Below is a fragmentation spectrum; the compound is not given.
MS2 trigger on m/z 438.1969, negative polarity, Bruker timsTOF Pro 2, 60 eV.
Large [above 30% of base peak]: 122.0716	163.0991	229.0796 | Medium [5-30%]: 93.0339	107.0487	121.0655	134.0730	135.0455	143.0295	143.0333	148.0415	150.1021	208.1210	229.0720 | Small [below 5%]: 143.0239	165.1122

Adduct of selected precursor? [M+HCOO]-. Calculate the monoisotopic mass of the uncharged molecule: 393.1976. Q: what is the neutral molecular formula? C19H25F2N5O2. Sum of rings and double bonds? 9. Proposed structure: CCn1cnnc1C1CCCN(CC(=O)NCc2ccc(OC(F)F)cc2)C1.
